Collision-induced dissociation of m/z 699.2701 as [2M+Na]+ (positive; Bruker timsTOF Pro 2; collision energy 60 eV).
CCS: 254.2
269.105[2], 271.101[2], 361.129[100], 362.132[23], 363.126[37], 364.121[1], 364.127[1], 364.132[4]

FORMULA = C17H23ClN2O3
PRECURSOR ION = C34H46Cl2N4NaO6+
FRAGMENTS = 361.129 C17H23ClN2NaO3+
RDBE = 7
SMILES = COc1cc(C(=O)N2CCCN(C(=O)C(C)C)CC2)ccc1Cl
